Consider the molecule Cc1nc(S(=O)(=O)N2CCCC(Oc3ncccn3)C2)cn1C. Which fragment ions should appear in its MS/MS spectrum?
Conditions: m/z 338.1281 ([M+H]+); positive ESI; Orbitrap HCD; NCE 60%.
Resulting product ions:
dominant (above 30% of base peak): [42.0339, 177.0338]
intermediate (5-30%): [67.0543, 68.0495, 82.0653, 83.0731, 86.0061, 95.0606, 127.0329, 145.0436, 188.0497]
minor (below 5%): [74.0060, 76.0216, 98.0602, 101.0171, 111.0556, 115.0329, 144.0358, 159.0230, 242.0974]
